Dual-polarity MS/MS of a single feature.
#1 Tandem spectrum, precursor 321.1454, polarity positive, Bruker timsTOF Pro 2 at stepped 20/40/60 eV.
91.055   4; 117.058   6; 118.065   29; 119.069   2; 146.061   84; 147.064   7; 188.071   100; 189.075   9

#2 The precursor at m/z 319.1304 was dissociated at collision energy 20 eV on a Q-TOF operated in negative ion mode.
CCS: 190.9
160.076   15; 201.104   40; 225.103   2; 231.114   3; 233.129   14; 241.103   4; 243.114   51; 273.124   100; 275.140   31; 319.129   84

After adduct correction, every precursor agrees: 320.1381 from 321.1454 as [M+H]+; 320.1377 from 319.1304 as [M-H]-.
Question: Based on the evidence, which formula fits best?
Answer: C16H20N2O5
Question: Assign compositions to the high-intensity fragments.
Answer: from the [M-H]- precursor, 275.140 C15H19N2O3-, 273.124 C15H17N2O3-, 243.114 C14H15N2O2-, 201.104 C12H13N2O-, 160.076 C10H10NO-
Question: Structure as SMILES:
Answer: COCCN(CC(=O)O)C(=O)c1ccc2c(c1)CCN2C(C)=O
